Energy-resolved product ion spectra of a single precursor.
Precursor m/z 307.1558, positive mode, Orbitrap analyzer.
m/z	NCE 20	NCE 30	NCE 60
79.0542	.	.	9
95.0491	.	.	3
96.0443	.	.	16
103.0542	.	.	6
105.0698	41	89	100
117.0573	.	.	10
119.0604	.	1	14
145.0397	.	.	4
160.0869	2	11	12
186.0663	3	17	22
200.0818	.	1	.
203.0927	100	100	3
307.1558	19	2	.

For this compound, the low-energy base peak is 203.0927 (C10H11N4O+) and the high-energy base peak is 105.0698 (C8H9+).
{"adduct": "[M+H]+", "formula": "C18H18N4O", "smiles": "Cc1c(C(=O)NC(C)c2ccccc2)cnn1-c1ccccn1"}
